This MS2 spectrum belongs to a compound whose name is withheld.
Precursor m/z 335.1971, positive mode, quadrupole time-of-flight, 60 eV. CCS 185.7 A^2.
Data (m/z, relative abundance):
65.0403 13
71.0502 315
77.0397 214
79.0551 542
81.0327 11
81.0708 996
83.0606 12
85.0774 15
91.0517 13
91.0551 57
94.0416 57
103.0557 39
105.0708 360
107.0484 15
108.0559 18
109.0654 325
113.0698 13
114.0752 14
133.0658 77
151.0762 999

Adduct [M+H]+ -> M = 335.1971 - 1.0073 = 334.1898 Da
Formula: C18H26N2O4, +1.7 ppm, RDBE 7 (one of 28 candidates at 10 ppm).
Product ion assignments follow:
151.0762 C9H11O2+, loss of C9H16N2O2
109.0654 C7H9O+, loss of C11H18N2O3
105.0708 C8H9+, loss of C10H18N2O4
81.0708 C6H9+, loss of C12H18N2O4
79.0551 C6H7+, loss of C12H20N2O4
Annotation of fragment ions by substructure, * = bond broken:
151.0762 *C(=O)c1cc(C(C)C)oc1C
Identity: 1-[2-methyl-5-(propan-2-yl)furan-3-carbonyl]-4-(oxolane-2-carbonyl)piperazine, C18H26N2O4, structure Cc1oc(C(C)C)cc1C(=O)N1CCN(C(=O)C2CCCO2)CC1.
